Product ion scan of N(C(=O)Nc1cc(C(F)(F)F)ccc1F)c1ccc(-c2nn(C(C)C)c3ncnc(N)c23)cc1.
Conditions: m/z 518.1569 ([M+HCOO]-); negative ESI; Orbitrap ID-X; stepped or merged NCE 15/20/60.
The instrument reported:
- intense: 178.028; 293.115; 472.150 [C22H18F4N7O-]
- moderate: 224.057; 224.081; 250.060; 251.068; 267.136 [C14H15N6-]
- faint: 225.089 [C11H9N6-]
